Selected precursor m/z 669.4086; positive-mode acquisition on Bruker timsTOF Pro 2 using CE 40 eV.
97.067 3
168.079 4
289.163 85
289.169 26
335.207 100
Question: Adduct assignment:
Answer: [2M+H]+
Question: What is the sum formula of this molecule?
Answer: C17H26N4O3
Question: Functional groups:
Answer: ester; amide; piperidine; imidazole
Question: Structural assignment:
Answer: CCOC(=O)c1ncn(C2CCN(C(=O)C3CC3CC)CC2)c1N
